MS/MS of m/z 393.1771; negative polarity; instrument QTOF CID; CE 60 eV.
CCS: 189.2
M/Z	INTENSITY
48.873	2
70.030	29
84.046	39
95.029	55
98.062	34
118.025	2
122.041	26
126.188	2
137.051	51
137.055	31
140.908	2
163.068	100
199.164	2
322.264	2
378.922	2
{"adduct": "[M+HCOO]-", "candidate_formulas": "C12H25ClN8O2 (0.0 ppm), C10H21FN10O3 (+2.0 ppm), C15H23F3N4O2 (+4.6 ppm), C14H27F3O6 (+8.4 ppm); 41 CHNOPSFCl formulas within 10 ppm", "formula": "C15H23F3N4O2", "precursor_ion": "C16H24F3N4O4-", "fragments": "163.068 C9H8FN2-; 137.051 C7H6FN2-; 98.062 C5H8NO-; 84.046 C4H6NO-; 70.030 C3H4NO-", "smiles": "Cc1nn(CC(F)(F)F)c(C)c1C(C)NC(=O)N1CCCC1CO"}
